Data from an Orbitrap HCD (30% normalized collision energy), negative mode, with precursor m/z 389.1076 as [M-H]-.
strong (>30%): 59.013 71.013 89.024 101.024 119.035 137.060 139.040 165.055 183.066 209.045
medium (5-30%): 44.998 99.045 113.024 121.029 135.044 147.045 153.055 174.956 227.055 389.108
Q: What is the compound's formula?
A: C16H22O11
Q: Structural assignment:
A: O=C(O)C1=COC(OC2OC(CO)C(O)C(O)C2O)C2C(CO)=CC(O)C12
Q: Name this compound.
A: Deacetylasperulosidic acid
